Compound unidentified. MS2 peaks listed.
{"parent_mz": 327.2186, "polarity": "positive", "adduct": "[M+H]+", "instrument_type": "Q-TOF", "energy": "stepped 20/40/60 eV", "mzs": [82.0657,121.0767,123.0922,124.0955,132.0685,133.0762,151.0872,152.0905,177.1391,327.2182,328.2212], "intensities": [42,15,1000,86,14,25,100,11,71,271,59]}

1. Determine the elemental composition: C19H26N4O
2. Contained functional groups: amide; aniline nitrogen; benzene ring; pyrazole
3. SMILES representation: Cc1nn(C)c(C)c1CC(=O)N1CC(C(C)C)Nc2ccccc21
